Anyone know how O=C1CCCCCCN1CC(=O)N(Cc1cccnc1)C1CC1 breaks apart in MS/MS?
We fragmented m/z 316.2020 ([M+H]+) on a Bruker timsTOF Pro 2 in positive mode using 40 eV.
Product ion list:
strong (>30%): 140.107 112.112
medium (5-30%): 168.103 96.081
weak (<5%): 83.086 99.080 81.070
Ion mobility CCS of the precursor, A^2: 176.6
